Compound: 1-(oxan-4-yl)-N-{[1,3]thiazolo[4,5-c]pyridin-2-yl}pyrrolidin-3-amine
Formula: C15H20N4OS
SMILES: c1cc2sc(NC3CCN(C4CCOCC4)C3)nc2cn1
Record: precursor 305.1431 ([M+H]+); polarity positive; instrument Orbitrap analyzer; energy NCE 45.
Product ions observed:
67.0540:49 70.0649:100 82.0648:66 110.0962:67 192.0587:49 204.0589:70 221.0854:50 305.1429:88
